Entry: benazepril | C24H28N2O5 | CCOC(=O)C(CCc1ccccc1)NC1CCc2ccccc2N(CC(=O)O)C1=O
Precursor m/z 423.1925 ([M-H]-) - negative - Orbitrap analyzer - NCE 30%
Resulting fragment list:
5-30% at m/z 333.162 [C21H21N2O2-]; 231.077 [C12H11N2O3-]; 229.098 [C13H13N2O2-]; 218.082 [C12H12NO3-]; 172.076 [C11H10NO-]; 130.066 [C9H8N-]; 91.055 [C7H7-].
above 30% of base peak at m/z 174.092 [C11H12NO-].
